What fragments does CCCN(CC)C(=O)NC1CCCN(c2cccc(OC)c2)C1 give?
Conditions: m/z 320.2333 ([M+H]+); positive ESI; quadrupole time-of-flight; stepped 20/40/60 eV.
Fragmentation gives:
{ion 88.1126: 3 / ion 107.0498: 3 / ion 114.0924: 4 / ion 134.0610: 6 / ion 147.1050: 3 / ion 160.0766: 3 / ion 162.0923: 9 / ion 175.0999: 5 / ion 188.1080: 4 / ion 190.1235: 41 / ion 233.1298: 100 / ion 320.2338: 16}
